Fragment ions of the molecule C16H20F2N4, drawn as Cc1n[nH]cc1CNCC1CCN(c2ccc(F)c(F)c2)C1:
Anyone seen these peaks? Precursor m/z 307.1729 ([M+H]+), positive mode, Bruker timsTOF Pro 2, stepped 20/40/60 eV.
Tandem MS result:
95.061	86	C5H7N2+
140.031	6	C7H4F2N+
142.047	3	C7H6F2N+
168.063	4	C9H8F2N+
182.078	2	C10H10F2N+
196.094	43	C11H12F2N+
213.120	100	C11H15F2N2+
Ion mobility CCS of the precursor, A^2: 170.5
